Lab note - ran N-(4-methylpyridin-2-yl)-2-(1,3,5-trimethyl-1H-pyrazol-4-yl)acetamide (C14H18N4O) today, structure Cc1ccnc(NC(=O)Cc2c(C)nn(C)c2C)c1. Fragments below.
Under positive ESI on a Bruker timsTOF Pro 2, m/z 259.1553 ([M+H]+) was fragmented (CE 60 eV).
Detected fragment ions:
**Strong (30-100%)** 123.092 [C7H11N2+] 92.050 [C6H6N+] 109.077 [C6H9N2+]
**Medium (5-30%)** 82.065 65.039 108.068 [C6H8N2+]
**Weak (0-5%)** 94.065 [C6H8N+] 96.081
